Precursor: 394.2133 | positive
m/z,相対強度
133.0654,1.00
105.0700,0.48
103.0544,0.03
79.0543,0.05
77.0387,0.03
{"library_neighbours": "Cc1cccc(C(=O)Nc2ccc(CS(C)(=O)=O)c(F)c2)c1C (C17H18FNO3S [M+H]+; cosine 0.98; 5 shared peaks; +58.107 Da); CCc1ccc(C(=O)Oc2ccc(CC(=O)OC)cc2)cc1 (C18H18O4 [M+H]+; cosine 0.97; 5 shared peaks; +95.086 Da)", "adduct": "[M+H]+", "formula": "C23H27N3O3", "fragments": "133.0654 C9H9O+; 105.0700 C8H9+; 79.0543 C6H7+", "diagnostic_ions": "77.0387 = phenyl", "name": "N-[(3-carbamoylphenyl)methyl]-1-(3,5-dimethylbenzoyl)piperidine-2-carboxamide", "smiles": "Cc1cc(C)cc(C(=O)N2CCCCC2C(=O)NCc2cccc(C(N)=O)c2)c1", "instrument": "Bruker timsTOF Pro 2", "collision_energy": "60 eV", "ccs": "193.4"}
